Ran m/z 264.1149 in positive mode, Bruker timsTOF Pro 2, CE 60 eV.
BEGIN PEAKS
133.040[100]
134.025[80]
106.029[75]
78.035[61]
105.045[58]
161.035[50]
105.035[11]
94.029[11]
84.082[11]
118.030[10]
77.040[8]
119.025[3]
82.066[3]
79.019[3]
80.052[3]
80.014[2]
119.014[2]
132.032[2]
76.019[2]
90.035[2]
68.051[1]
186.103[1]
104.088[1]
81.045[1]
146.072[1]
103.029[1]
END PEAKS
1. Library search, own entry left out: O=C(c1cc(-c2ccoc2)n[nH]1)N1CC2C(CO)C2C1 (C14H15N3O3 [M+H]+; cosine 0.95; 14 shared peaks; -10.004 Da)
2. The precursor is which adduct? [M+H]+
3. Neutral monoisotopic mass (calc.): 263.1070
4. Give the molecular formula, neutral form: C13H14FN3O2
5. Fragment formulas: 161.035 C8H5N2O2+, 84.082 C5H10N+, 82.066 C5H8N+
6. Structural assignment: CC1(F)CCN(C(=O)c2cc(-c3ccoc3)n[nH]2)C1
